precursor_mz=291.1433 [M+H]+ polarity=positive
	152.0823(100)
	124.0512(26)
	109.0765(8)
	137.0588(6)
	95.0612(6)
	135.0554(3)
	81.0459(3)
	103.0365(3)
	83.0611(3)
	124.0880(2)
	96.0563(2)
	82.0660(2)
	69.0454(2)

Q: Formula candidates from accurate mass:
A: C12H17F3N4O (+2.0 ppm), C10H22F3N2O2P (-3.7 ppm), C9H21F3N4OS (-9.6 ppm); 21 CHNOPSFCl formulas within 10 ppm
Q: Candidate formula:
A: C12H17F3N4O
Q: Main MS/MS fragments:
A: 152.0823 C7H10N3O+, 135.0554 C7H7N2O+, 124.0512 C5H6N3O+, 109.0765 C6H9N2+
Q: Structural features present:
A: urea, pyrazole, trifluoromethyl
Q: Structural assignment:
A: CCc1nn(C)cc1NC(=O)NCC1CC1C(F)(F)F
Q: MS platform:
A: Bruker timsTOF Pro 2
Q: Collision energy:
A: 40 eV
Q: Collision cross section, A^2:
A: 170.8
